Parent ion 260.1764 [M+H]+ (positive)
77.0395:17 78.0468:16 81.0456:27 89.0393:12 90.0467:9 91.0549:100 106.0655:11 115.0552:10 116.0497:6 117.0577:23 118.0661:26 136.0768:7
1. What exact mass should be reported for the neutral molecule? 259.1685
2. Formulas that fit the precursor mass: C12H22FN3O2 (-1.9 ppm), C15H21N3O (+2.6 ppm), C14H26ClNO (-4.5 ppm), C10H21F4N3 (+7.6 ppm); 6 CHNOPSFCl formulas within 10 ppm
3. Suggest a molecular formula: C15H21N3O
4. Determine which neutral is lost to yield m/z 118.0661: C7H14N2O
5. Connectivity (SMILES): CC(C)Cn1cc(CNc2cccc(CO)c2)cn1
6. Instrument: Bruker timsTOF Pro 2
7. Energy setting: 60 eV
8. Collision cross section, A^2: 163.8
